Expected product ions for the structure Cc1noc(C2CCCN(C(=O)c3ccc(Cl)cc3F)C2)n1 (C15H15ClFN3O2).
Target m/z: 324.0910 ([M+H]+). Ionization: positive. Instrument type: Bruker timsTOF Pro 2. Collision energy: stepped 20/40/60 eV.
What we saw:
strong (>30%): 156.9858 324.0919
medium (5-30%): 108.9843 128.9908
